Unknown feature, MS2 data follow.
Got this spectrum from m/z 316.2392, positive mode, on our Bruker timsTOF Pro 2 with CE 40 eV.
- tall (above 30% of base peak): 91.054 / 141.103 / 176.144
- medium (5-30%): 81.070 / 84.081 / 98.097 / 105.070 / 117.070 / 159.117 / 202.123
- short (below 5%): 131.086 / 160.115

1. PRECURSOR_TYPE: [M+H]+
2. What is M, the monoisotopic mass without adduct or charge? 315.2311
3. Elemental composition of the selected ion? C19H30N3O+
4. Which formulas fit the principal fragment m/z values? 176.144 C12H18N+; 141.103 C7H13N2O+; 91.054 C7H7+
5. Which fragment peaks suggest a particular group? 84.081 = tetrahydropyridinium (piperidine type)
6. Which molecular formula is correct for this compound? C19H29N3O
7. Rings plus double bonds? 7
8. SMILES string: CC1(c2ccccc2)CCCN(C(=O)NCC2CCNCC2)C1
